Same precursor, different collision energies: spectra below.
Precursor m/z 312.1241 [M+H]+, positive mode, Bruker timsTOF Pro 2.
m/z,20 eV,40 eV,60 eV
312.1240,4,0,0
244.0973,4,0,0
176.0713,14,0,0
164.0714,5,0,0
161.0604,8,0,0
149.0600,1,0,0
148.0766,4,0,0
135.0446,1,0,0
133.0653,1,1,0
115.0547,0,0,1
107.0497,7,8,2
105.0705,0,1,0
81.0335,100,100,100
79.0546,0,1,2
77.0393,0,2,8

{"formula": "C18H17NO4", "smiles": "O=C(COc1ccccc1)N(Cc1ccco1)Cc1ccco1"}
